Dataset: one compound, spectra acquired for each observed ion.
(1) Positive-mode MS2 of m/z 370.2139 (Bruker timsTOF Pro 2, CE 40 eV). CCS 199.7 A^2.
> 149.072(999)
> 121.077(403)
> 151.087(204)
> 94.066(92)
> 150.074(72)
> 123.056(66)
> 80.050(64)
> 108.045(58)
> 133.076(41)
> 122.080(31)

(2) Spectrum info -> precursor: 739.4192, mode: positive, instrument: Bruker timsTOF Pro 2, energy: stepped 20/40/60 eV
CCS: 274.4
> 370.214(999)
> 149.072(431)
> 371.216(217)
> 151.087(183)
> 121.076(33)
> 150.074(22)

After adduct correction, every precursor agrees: 369.2066 from 370.2139 as [M+H]+, 369.2060 from 739.4192 as [2M+H]+.
1. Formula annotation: C21H27N3O3
2. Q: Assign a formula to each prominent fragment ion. from the [2M+H]+ precursor, 370.214 C21H28N3O3+; 151.087 C8H11N2O+; 149.072 C8H9N2O+; 121.076 C7H9N2+
3. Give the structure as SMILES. CCOc1cc2c(cc1OCC)CN(C(=O)c1cn(C)nc1C1CC1)CC2
